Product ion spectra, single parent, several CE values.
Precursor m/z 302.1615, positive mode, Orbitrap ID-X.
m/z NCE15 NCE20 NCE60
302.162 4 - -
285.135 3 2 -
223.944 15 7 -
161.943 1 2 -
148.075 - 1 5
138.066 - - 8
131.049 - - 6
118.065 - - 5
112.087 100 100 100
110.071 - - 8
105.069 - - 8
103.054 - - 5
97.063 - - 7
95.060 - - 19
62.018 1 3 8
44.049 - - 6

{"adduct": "[M+H]+", "fragments": "112.087 C5H10N3+; 95.060 C5H7N2+", "formula": "C15H19N5O2", "name": "3-(2-{[(1,4-dimethyl-1H-pyrazol-3-yl)carbamoyl]amino}ethyl)benzamide", "smiles": "c1(C(N)=O)cccc(CCNC(=O)Nc2nn(C)cc2C)c1"}
